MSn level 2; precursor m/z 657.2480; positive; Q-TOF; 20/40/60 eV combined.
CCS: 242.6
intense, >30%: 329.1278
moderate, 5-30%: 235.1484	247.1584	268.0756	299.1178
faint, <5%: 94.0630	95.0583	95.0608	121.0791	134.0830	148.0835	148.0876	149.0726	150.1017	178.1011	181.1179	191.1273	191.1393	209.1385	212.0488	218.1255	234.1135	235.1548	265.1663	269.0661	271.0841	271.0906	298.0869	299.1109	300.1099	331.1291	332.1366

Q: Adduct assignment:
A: [2M+H]+
Q: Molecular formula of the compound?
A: C13H20N4O4S
Q: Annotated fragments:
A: 329.1278 C13H21N4O4S+, 148.0876 C8H10N3+, 95.0608 C5H7N2+
Q: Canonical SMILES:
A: CNC(=O)C1CN(S(=O)(=O)C2COC2)CC1c1cnn(C)c1
